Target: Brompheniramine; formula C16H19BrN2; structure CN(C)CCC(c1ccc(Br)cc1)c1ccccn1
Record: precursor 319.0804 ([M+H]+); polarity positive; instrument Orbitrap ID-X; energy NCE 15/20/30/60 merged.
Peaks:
117.0573:2[C8H7N+] 118.0652:6[C8H8N+] 167.0731:64[C12H9N+] 168.9648:6[C7H6Br+] 180.0810:7[C13H10N+] 194.0965:9[C14H12N+] 195.1043:3[C14H13N+] 244.9836:5[C12H8BrN+] 245.9913:3[C12H9BrN+] 274.0221:100[C14H13BrN+] 319.0801:3[C16H20BrN2+]
